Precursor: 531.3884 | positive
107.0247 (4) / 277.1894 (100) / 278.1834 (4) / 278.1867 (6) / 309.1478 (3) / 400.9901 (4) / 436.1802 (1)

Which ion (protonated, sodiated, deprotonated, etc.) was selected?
[2M+Na]+
Neutral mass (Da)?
254.1994
Predicted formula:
C14H26N2O2
Can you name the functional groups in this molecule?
alcohol; urea; piperidine
Annotated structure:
C(=O)(NC1CCCCCC1)N1CCCC(CO)C1
Instrument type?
Bruker timsTOF Pro 2
Which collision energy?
60 eV
CCS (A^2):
237.1
